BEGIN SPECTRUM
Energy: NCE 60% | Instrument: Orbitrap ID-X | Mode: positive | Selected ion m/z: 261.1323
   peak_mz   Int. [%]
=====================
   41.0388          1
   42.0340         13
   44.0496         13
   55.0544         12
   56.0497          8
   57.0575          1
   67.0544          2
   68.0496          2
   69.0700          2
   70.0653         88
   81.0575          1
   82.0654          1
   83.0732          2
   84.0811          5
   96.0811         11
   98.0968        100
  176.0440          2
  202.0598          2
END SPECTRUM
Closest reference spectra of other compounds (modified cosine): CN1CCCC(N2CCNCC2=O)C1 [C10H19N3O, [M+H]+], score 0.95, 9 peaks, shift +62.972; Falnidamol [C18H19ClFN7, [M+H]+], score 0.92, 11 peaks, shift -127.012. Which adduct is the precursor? [M+H]+. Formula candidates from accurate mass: C11H15F3N4 (+0.5 ppm), C9H12N10 (+1.5 ppm), C13H21FO2S (+1.5 ppm), C12H20O6 (-3.7 ppm), C8H16F4N4O (-3.8 ppm). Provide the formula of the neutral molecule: C11H15F3N4. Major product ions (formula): 98.0968 C6H12N+; 70.0653 C4H8N+; 55.0544 C4H7+; 44.0496 C2H6N+; 42.0340 C2H4N+. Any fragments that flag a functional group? 70.0653 = pyrrolinium (proline/pyrrolidine immonium). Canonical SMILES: CN1CCCC1CNc1nccc(C(F)(F)F)n1.
